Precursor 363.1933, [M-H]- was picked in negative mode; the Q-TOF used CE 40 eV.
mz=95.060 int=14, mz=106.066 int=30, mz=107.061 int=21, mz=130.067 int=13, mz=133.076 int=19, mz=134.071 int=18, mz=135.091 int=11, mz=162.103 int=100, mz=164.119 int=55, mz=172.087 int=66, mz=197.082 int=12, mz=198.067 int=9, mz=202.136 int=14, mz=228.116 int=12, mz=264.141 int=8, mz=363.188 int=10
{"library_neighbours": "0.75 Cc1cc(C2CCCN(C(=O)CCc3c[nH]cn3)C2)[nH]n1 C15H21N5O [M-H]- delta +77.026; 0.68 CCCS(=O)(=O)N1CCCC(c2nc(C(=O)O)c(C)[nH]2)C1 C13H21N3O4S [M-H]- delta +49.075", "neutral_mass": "364.2012", "formula": "C20H24N6O", "smiles": "Cc1cccc(-n2nnc(C(=O)N3CCCC(c4cc(C)n[nH]4)C3)c2C)c1", "name": "1-[5-methyl-1-(3-methylphenyl)-1H-1,2,3-triazole-4-carbonyl]-3-(3-methyl-1H-pyrazol-5-yl)piperidine"}
